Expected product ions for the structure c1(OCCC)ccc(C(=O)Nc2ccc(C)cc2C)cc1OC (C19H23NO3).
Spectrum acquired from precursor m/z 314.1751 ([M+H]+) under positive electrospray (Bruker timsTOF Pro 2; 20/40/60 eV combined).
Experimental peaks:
151.040 <1000>
314.176 <792>
123.045 <286>
125.060 <259>
193.086 <258>
108.021 <153>
110.037 <144>
120.081 <124>
77.039 <89>
93.034 <70>
148.076 <54>
105.070 <40>
65.039 <26>
136.017 <23>
272.128 <20>
